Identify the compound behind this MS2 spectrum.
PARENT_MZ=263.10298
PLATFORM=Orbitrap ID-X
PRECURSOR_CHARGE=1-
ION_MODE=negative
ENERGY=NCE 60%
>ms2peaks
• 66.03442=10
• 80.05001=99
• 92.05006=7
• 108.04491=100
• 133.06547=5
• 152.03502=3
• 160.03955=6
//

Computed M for [M-H]-: 263.10298 + 1.0073 = 264.1103
Accurate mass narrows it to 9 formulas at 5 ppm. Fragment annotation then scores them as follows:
C8H17ClN6O2 +0.4 ppm, 100%
C7H17N6O3P +1.1 ppm, 100%
C11H18F2N2OS -2.0 ppm, 97%
C14H17FN2S +2.3 ppm, 50%
C13H16N2O4 -2.8 ppm, 100%
Rather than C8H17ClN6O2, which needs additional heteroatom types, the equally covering C13H16N2O4 is selected (-2.8 ppm, RDBE 7).
How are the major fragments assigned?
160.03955 C9H6NO2-, loss of C4H9NO2
108.04491 C6H6NO-, loss of C7H9NO3
92.05006 C6H6N-, loss of C7H9NO4
80.05001 C5H6N-, loss of C8H9NO4
66.03442 C4H4N-, loss of C9H11NO4
Fragment-to-structure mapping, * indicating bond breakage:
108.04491 *c1ccn(C)c(=O)c1
80.05001 *C1CCN(*)CC1
What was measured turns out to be Cn1ccc(C(=O)N2CCC(C(=O)O)CC2)cc1=O, i.e. C13H16N2O4.
